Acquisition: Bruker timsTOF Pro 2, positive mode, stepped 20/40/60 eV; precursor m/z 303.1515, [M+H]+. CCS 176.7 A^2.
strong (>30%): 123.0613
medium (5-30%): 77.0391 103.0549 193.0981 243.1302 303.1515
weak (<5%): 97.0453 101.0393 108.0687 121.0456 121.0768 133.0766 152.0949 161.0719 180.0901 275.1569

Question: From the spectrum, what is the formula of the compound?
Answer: C17H19FN2O2
Question: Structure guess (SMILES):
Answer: c1cc(NCc2cc(F)ccc2C)cc(NC(=O)COC)c1
Question: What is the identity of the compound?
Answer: N-(3-{[(5-fluoro-2-methylphenyl)methyl]amino}phenyl)-2-methoxyacetamide
